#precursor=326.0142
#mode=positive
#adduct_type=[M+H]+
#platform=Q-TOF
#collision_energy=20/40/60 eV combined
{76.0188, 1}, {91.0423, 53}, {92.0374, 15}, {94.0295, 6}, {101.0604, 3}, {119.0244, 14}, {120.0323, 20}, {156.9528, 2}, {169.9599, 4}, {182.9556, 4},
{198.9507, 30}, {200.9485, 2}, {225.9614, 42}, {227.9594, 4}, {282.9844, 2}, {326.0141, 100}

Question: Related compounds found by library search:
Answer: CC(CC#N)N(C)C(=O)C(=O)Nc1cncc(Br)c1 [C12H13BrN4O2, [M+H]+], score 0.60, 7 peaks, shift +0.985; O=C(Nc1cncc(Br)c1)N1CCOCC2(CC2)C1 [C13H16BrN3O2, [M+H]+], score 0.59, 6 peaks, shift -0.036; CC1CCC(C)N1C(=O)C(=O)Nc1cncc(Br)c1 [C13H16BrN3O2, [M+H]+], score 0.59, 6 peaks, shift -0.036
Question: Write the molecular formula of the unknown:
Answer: C12H12BrN3O3
Question: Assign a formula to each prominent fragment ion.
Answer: 225.9614 C7H5BrN3O+; 120.0323 C6H4N2O+; 119.0244 C6H3N2O+; 92.0374 C5H4N2+
Question: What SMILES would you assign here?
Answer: COC1(c2nnc(-c3ccncc3Br)o2)CCOC1
